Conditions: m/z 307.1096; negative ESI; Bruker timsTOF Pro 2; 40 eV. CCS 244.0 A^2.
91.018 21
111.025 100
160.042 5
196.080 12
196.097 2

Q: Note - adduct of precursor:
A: [M-H]-
Q: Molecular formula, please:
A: C15H17FN2O4
Q: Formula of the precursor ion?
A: C15H16FN2O4-
Q: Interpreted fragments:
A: 196.080 C10H11FNO2-, 91.018 C6H3O-
Q: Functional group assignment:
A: amide, imide, phenol, benzene ring, aryl fluoride
Q: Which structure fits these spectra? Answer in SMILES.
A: N(CCC)(C(=O)c1c(O)cccc1F)C1CC(=O)N(C)C1=O
Q: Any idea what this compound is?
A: 2-fluoro-6-hydroxy-N-(1-methyl-2,5-dioxopyrrolidin-3-yl)-N-propylbenzamide
